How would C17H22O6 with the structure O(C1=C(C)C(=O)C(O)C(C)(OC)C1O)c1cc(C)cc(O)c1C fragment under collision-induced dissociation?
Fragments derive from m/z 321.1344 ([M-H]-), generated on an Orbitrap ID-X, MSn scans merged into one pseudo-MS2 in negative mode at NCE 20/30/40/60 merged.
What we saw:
strong (>30%): 55.019 107.050 123.045 135.045 137.061 151.040 153.056
medium (5-30%): 93.071 95.050 137.024 138.032 321.132
